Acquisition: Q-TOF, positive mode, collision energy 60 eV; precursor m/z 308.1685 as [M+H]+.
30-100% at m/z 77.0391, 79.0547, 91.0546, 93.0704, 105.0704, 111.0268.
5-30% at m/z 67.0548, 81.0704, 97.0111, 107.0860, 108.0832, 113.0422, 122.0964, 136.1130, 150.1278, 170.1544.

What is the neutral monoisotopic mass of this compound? 307.1606
Write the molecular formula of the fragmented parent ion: C17H26NO2S+
Label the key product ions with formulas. 111.0268 C6H7S+; 107.0860 C8H11+; 105.0704 C8H9+; 97.0111 C5H5S+; 93.0704 C7H9+; 91.0546 C7H7+; 79.0547 C6H7+; 77.0391 C6H5+
What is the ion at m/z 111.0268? C6H7S+
Neutral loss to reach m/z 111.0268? C11H19NO2
Which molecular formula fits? C17H25NO2S
Unsaturation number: 6
Groups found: amide, alcohol, piperidine, thiophene
Q: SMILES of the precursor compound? Cc1sccc1CC(=O)N1CCC2(CCC(O)CC2)CC1
